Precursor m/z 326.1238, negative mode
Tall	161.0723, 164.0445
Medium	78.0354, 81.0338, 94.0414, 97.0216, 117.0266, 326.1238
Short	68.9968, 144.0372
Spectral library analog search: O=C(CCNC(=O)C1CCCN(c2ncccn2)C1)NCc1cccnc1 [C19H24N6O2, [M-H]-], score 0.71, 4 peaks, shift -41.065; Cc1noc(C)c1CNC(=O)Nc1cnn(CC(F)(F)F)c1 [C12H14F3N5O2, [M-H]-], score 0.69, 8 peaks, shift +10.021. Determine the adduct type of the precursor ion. [M-H]-. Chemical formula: C14H16F3N5O. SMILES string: CCC(NC(=O)Nc1cnn(CC(F)(F)F)c1)c1ccncc1. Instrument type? Bruker timsTOF Pro 2. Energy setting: stepped 20/40/60 eV. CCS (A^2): 178.6.
